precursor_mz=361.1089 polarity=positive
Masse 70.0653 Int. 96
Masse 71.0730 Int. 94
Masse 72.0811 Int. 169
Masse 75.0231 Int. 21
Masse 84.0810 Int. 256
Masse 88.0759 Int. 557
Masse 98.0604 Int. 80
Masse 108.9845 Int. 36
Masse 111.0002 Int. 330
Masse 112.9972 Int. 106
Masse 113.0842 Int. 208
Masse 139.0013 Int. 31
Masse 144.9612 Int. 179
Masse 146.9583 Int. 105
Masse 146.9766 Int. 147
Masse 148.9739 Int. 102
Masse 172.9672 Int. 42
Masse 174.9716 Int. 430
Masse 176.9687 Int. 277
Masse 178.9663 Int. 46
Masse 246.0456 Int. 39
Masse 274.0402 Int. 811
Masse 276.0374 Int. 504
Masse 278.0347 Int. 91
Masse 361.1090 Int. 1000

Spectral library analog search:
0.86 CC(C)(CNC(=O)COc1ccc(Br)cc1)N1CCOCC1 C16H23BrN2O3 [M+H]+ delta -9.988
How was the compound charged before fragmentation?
[M+H]+
Which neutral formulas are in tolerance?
C16H22Cl2N2O3 (+2.4 ppm), C22H17ClN2O (-3.7 ppm), C13H22ClFO8 (+8.1 ppm); 117 CHNOPSFCl formulas within 10 ppm
What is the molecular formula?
C16H22Cl2N2O3
Formula, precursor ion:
C16H23Cl2N2O3+
Note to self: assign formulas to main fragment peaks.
274.0402 C12H14Cl2NO2+; 174.9716 C7H5Cl2O+; 111.0002 C6H4Cl+; 88.0759 C4H10NO+; 84.0810 C5H10N+
SMILES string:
CC(C)(CNC(=O)COc1cc(Cl)ccc1Cl)N1CCOCC1
Instrument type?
Bruker timsTOF Pro 2
Collision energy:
20/40/60 eV combined
Collision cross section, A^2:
184.0
